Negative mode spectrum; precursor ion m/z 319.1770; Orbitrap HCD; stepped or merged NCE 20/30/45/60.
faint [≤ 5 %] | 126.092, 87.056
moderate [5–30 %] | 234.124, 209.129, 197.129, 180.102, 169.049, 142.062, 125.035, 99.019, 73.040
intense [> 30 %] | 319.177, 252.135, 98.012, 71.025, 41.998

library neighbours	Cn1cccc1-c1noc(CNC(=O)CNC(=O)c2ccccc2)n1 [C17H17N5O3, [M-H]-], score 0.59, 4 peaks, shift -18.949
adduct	[M-H]-
neutral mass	320.1848
candidate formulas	C11H25ClN8O (+0.9 ppm), C16H24N4O3 (-1.8 ppm), C11H24F4N4O2 (+2.3 ppm), C15H28O7 (+2.4 ppm), C16H27ClF2N2 (+3.7 ppm); 10 CHNOPSFCl formulas within 5 ppm
formula	C16H24N4O3
fragments	209.129 C11H17N2O2-; 197.129 C10H17N2O2-; 180.102 C10H14NO2-; 126.092 C7H12NO-; 125.035 C5H5N2O2-; 87.056 C3H7N2O-; 71.025 C2H3N2O-; 41.998 CNO-
diagnostic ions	41.998 = cyanate
smiles	CC(NC(=O)C1CCCCC1)C(=O)NCc1nc(C2CC2)no1
name	2-(cyclohexylformamido)-N-[(3-cyclopropyl-1,2,4-oxadiazol-5-yl)methyl]propanamide
